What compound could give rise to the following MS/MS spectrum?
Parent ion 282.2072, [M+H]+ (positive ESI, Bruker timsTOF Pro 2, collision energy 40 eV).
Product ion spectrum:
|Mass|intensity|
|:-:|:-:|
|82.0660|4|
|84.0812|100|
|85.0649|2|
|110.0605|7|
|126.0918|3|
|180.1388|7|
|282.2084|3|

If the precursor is [M+H]+, then M = 282.2072 - 1.0073 = 281.1999 Da.
Accurate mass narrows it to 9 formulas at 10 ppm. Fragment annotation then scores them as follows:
C9H27N7OS +0.5 ppm, 83%
C16H27NO3 +3.0 ppm, 97%
C10H28N5O2P +6.6 ppm, 89%
C9H24FN7O2 +8.4 ppm, 89%
Formula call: C16H27NO3 | +3.0 ppm | RDBE 4
What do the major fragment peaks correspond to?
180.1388 C11H18NO+, loss of C5H10O2
110.0605 C6H8NO+, loss of C10H20O2
84.0812 C5H10N+, loss of C11H18O3; tetrahydropyridinium (piperidine type)
82.0660 C5H8N+, loss of C11H20O3
Here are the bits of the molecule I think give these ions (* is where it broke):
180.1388 *C1CCN(C(=O)CCC2CC2)CC1
84.0812 *C1CCN(*)CC1
82.0660 *C1CCN(*)CC1
Our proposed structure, O=C(CCC1CC1)N1CCC(OCC2CCCO2)CC1, matches the formula C16H27NO3.
